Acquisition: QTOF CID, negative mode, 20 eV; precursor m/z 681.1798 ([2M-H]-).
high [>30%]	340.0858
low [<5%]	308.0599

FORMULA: C15H19NO6S
GROUPS: carboxylic acid; methoxy; sulfonamide; benzene ring
SMILES: COc1ccc(C(=O)O)cc1S(=O)(=O)NC12CC1COC2(C)C
